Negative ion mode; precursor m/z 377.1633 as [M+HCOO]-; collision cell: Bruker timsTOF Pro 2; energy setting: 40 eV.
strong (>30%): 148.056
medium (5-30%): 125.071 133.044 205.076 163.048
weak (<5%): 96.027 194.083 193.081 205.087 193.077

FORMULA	C17H21FN4O2
SMILES	CC(C)c1noc(CCNC(=O)NC2CCc3cc(F)ccc32)n1
NAME	1-[(1R)-5-fluoro-2,3-dihydro-1H-inden-1-yl]-3-{2-[3-(propan-2-yl)-1,2,4-oxadiazol-5-yl]ethyl}urea
